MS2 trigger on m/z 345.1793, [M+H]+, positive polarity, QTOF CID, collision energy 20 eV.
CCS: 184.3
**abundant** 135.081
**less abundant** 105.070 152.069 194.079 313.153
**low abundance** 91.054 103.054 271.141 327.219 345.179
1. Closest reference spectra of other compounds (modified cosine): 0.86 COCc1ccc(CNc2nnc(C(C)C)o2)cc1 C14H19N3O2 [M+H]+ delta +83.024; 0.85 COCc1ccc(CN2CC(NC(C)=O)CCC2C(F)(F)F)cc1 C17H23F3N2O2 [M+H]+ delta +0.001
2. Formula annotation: C17H23F3N2O2
3. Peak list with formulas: 313.153 C16H20F3N2O+; 194.079 C8H11F3NO+; 152.069 C6H9F3N+; 135.081 C9H11O+; 105.070 C8H9+
4. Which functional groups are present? amide, methoxy, secondary amine, benzene ring, piperidine, trifluoromethyl
5. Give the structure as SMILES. COCc1ccc(CNC2CCC(C(F)(F)F)N(C(C)=O)C2)cc1
